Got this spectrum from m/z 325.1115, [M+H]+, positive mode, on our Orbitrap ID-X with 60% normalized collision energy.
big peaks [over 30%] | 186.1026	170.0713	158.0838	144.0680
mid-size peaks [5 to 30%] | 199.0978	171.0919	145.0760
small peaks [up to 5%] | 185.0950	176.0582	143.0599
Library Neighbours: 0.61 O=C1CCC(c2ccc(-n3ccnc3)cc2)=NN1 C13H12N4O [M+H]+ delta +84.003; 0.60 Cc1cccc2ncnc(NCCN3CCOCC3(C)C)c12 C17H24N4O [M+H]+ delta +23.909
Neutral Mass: 324.1045
Formula: C17H16N4OS
Fragments: 186.1026 C11H12N3+; 170.0713 C10H8N3+; 158.0838 C10H10N2+; 145.0760 C9H9N2+; 144.0680 C9H8N2+
Smiles: c1(CC(=O)NN=C(C)c2ccc(-n3ccnc3)cc2)cccs1
